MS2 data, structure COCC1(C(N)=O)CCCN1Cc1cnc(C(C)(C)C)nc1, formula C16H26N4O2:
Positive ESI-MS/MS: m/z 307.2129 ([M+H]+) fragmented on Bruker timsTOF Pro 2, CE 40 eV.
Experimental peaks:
262.191	314
149.108	999
134.084	532
132.082	474
122.097	156
117.058	173
114.092	58
108.081	202
105.070	50
94.066	104
82.065	66
CCS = 181.6
